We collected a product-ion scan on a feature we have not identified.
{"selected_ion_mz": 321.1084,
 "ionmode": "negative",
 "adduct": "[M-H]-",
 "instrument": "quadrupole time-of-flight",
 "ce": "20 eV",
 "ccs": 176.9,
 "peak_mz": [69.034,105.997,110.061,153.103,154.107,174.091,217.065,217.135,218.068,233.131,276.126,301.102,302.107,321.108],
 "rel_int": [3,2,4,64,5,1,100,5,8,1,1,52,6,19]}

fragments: 301.102 C13H18FN2O3S-, 217.065 C8H13N2O3S-, 153.103 C8H13N2O-, 110.061 C6H8NO-
neutral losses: FH (hydrogen fluoride) to 301.102
formula: C13H20F2N2O3S
groups: sulfonamide
smiles: Cc1noc(C)c1CC(C)NS(=O)(=O)CC1CCC1(F)F
